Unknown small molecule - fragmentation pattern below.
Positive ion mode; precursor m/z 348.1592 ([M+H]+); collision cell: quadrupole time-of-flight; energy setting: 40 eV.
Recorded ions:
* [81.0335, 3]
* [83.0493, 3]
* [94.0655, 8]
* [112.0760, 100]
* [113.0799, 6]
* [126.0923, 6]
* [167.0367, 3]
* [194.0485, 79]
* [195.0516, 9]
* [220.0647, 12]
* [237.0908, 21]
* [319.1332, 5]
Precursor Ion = C17H23ClN5O+
Fragments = 319.1332 C16H20ClN4O+; 237.0908 C11H14ClN4+; 220.0647 C11H11ClN3+; 194.0485 C9H9ClN3+; 126.0923 C7H12NO+; 112.0760 C6H10NO+; 94.0655 C6H8N+
Formula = C17H22ClN5O
Rdbe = 9
Smiles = Cc1nc(N2CCN(C3CCNC(=O)CC3)CC2)c(Cl)cc1C#N
